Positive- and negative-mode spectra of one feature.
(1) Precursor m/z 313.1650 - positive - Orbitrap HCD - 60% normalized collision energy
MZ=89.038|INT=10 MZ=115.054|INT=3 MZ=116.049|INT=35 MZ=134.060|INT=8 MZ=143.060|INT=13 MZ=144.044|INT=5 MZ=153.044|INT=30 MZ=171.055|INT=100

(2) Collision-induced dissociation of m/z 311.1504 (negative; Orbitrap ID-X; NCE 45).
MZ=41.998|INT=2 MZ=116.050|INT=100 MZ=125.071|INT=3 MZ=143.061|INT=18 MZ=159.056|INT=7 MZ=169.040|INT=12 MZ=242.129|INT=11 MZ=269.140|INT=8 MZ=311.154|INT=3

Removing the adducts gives 312.1577 from 313.1650 as [M+H]+; 312.1577 from 311.1504 as [M-H]-.
formula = C17H20N4O2
fragments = from the [M+H]+ precursor, 171.055 C10H7N2O+; 153.044 C10H5N2+; 143.060 C9H7N2+; 116.049 C8H6N+; 89.038 C7H5+
smiles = CC(=O)N1CCC(NC(=O)c2ccccc2-c2cn[nH]c2)CC1
